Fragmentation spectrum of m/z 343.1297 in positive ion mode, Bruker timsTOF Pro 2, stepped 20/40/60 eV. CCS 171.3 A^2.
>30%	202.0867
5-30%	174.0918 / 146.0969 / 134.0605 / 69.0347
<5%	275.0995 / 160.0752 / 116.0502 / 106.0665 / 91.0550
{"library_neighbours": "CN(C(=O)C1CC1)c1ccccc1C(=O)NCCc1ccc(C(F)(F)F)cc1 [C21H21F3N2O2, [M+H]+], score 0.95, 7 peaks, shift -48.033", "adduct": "[M+H]+", "neutral_mass": "342.1216", "formula": "C18H18N2O5", "fragments": "202.0867 C12H12NO2+, 174.0918 C11H12NO+, 146.0969 C10H12N+, 134.0605 C8H8NO+, 116.0502 C8H6N+, 106.0665 C7H8N+, 69.0347 C4H5O+", "rdbe": "11", "name": "5-({[2-(N-methylcyclopropaneamido)phenyl]formamido}methyl)furan-2-carboxylic acid", "smiles": "CN(C(=O)C1CC1)c1ccccc1C(=O)NCc1ccc(C(=O)O)o1"}
